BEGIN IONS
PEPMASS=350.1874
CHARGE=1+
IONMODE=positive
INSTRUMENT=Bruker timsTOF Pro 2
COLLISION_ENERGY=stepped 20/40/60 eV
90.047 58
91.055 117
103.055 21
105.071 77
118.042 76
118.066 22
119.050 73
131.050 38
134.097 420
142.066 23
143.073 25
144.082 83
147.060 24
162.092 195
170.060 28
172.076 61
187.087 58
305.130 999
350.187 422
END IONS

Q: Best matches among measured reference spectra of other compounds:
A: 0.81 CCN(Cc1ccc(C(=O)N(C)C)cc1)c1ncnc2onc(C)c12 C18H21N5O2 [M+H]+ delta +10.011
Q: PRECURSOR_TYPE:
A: [M+H]+
Q: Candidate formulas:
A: C20H28ClNO2 (-2.1 ppm), C21H23N3O2 (+3.1 ppm), C12H26F3N3O5 (-6.7 ppm), C16H21F2N7 (-7.2 ppm), C15H28ClN3O4 (+9.4 ppm); 38 CHNOPSFCl formulas within 10 ppm
Q: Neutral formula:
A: C21H23N3O2
Q: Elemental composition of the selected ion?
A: C21H24N3O2+
Q: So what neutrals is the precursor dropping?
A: C2H7N (dimethylamine or ethylamine) to 305.130
Q: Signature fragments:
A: 91.055 = benzyl/tropylium
Q: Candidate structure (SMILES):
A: CN(C)C(=O)c1ccc(CNC(=O)c2cccc(N3CC=CC3)c2)cc1
